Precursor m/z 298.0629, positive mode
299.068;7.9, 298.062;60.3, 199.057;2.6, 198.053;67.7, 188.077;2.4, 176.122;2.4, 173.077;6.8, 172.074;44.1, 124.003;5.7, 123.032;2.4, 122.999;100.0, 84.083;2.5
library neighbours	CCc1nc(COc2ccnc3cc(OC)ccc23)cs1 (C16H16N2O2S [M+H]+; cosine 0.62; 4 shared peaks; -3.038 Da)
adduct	[M+Na]+
candidate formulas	C8H8F3N7O (-2.0 ppm), C13H13N3O2S (+3.0 ppm), C9H19ClFNO3S (-7.8 ppm), C6H13F3N5O2P (-8.1 ppm); 34 CHNOPSFCl formulas within 10 ppm
formula	C13H13N3O2S
precursor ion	C13H13N3NaO2S+
fragments	198.053 C10H9NNaO2+, 172.074 C9H11NNaO+, 122.999 C3H4N2NaS+
smiles	O=C(Nc1nccs1)NC1c2ccccc2CC1O
name	3-[(1R,2S)-2-hydroxy-2,3-dihydro-1H-inden-1-yl]-1-(1,3-thiazol-2-yl)urea
instrument	Bruker timsTOF Pro 2
collision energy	stepped 20/40/60 eV
ccs	167.0
